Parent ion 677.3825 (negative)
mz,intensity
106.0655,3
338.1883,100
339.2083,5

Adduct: [2M-H]-
Neutral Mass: 339.1947
Formula: C20H25N3O2
Groups: amide, benzene ring, pyridine
Smiles: CCC(C)NC(=O)c1ccc(NC(=O)CCc2ccncc2)c(C)c1
Name: N-(butan-2-yl)-3-methyl-4-[3-(pyridin-4-yl)propanamido]benzamide
Instrument: Bruker timsTOF Pro 2
Collision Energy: 20/40/60 eV combined
Ccs: 267.0
